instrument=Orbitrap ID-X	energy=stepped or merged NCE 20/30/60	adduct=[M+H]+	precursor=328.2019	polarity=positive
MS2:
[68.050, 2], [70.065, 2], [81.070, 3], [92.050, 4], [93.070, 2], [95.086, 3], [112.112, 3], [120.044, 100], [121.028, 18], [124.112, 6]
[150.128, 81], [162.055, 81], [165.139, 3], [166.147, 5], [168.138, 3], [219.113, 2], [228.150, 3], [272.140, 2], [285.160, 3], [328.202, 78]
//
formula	C19H25N3O2
smiles	CC(=O)Nc1ccc(C(=O)N2CC(N3CC4CCCC4C3)C2)cc1
